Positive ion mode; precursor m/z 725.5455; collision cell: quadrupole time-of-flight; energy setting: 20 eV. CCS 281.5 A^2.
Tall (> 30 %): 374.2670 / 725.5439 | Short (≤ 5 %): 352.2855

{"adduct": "[2M+Na]+", "neutral_mass": "351.2773", "formula": "C21H37NO3", "rdbe": "4"}
